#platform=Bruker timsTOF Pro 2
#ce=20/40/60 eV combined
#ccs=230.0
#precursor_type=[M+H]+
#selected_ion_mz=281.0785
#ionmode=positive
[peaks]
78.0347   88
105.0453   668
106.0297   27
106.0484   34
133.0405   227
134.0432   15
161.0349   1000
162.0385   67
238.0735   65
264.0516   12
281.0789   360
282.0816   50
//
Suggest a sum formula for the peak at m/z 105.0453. C6H5N2+
Provide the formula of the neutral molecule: C13H8N6O2
Sum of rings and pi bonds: 13
Identify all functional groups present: benzene ring; imidazole
Give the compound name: 4-[3-(pyrazin-2-yl)-1,2,4-oxadiazol-5-yl]-2,3-dihydro-1H-1,3-benzodiazol-2-one
Tentative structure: O=c1[nH]c2cccc(-c3nc(-c4cnccn4)no3)c2[nH]1
